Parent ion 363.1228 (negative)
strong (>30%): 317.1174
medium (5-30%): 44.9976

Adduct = [M+Cl]-
Candidate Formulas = C17H20N4O3 (-0.4 ppm), C16H28Cl2F2 (-0.7 ppm), C12H20F4N4O2 (+3.5 ppm); 23 CHNOPSFCl formulas within 5 ppm
Formula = C17H20N4O3
Instrument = Orbitrap ID-X
Collision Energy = NCE 15
